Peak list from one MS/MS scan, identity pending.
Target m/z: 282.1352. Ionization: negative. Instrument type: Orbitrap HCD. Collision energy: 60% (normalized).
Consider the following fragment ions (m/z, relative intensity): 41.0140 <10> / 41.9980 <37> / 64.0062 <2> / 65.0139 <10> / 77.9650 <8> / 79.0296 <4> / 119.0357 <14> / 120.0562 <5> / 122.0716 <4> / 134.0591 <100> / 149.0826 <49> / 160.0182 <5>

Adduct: [M-H]-
Formula: C15H17N5O
Smiles: CCc1nn(C)c2n[nH]c(NC(=O)c3ccc(C)cc3)c12
